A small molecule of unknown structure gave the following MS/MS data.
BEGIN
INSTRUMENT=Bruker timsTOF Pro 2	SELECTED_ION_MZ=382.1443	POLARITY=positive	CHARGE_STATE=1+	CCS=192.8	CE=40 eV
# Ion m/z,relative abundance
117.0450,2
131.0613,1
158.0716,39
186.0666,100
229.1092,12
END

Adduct [M+H]+ -> M = 382.1443 - 1.0073 = 381.1370 Da
We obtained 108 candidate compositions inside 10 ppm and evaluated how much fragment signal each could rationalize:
C18H19N7OS -0.4 ppm, 100%
C19H25Cl2N3O -1.2 ppm, 100%
C15H17F2N7O3 +2.4 ppm, 100%
C13H19F4N7S +3.0 ppm, 100%
C20H20ClN5O +3.6 ppm, 100%
The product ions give C20H20ClN5O and C18H19N7OS the same support; formula: C20H20ClN5O (+3.6 ppm, RDBE 13).
Peak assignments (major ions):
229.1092 C12H13N4O+, loss of C8H8ClN
186.0666 C10H8N3O+, loss of C10H13ClN2
158.0716 C9H8N3+, loss of C11H13ClN2O
Structural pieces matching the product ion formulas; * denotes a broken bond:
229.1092 *CCN(*)C(=O)c1ccc(-c2ncn(C)n2)cc1
186.0666 *C(=O)c1ccc(-c2ncn(C)n2)cc1
158.0716 *c1ccc(-c2ncn(C)n2)cc1
Name: 2-(2-chlorophenyl)-1-[4-(1-methyl-1H-1,2,4-triazol-3-yl)benzoyl]piperazine; Formula: C20H20ClN5O; SMILES: Cn1cnc(-c2ccc(C(=O)N3CCNCC3c3ccccc3Cl)cc2)n1
Isomers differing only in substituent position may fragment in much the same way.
